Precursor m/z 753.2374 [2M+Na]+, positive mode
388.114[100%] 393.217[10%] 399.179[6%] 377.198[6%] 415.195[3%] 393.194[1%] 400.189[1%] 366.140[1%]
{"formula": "C19H18F3NO3", "instrument": "Bruker timsTOF Pro 2", "collision_energy": "20 eV", "ccs": "260.0"}
